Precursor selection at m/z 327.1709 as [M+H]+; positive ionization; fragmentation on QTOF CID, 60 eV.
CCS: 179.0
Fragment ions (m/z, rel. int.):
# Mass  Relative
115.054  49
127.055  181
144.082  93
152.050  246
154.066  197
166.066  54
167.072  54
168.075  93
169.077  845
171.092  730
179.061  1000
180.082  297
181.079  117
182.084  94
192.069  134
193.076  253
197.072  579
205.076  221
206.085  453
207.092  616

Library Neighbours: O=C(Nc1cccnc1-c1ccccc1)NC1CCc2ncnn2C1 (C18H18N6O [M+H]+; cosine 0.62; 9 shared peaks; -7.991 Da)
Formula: C19H22N2O3
Smiles: CC(C)(C)OC(=O)CCC(=O)Nc1ccccc1-c1ccncc1
